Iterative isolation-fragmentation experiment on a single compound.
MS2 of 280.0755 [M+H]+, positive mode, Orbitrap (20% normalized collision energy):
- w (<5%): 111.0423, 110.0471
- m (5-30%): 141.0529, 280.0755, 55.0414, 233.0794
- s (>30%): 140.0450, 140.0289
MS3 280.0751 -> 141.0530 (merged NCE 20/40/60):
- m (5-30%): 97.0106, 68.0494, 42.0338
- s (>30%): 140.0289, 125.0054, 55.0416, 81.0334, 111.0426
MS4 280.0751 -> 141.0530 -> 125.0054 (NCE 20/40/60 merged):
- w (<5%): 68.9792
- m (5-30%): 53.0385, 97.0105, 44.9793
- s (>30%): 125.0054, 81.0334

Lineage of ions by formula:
C12H14N3O3S+ -(C7H7OS)-> C5H7N3O2+
formula: C12H13N3O3S
smiles: CSc1ccc(OCc2ncc([N+](=O)[O-])n2C)cc1
name: Fexinidazole
